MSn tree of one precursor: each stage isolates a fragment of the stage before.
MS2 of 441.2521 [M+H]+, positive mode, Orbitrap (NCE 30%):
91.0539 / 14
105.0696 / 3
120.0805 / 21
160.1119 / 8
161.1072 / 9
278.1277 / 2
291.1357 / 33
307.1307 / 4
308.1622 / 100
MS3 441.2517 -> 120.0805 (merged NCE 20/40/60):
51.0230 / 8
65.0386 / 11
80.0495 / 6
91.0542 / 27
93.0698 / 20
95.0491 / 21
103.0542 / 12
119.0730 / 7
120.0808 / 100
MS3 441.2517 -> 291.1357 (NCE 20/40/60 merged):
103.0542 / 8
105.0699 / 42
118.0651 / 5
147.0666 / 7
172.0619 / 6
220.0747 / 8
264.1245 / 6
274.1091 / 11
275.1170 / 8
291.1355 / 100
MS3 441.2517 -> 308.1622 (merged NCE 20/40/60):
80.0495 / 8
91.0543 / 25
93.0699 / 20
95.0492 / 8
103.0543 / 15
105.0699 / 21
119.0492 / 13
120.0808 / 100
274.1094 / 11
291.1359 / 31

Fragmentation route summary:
C25H29N8+ -(C17H19N7)-> C8H10N+
C25H29N8+ -(C9H14N2)-> C16H15N6+
C25H29N8+ -(C9H11N)-> C16H18N7+
Q: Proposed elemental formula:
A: C25H28N8
Q: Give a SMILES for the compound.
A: NCc1cccc(CNc2ncnc3c(N4CCN(Cc5ccccc5)CC4)ncnc23)c1
